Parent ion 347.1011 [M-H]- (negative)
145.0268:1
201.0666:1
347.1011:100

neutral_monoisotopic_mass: 348.1086
Chemical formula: C18H15F3N2O2
MS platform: Orbitrap ID-X
Which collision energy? NCE 20
